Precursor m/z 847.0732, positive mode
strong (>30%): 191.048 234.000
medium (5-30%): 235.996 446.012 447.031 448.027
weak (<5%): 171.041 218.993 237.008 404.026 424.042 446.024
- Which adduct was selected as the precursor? [2M+H]+
- So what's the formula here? C17H14ClF4NO3S
- What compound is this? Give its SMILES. CC(NC(=O)c1cc(S(C)(=O)=O)ccc1Cl)(c1ccc(F)cc1)C(F)(F)F
- MS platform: Bruker timsTOF Pro 2
- Energy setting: 60 eV
- CCS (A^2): 243.8
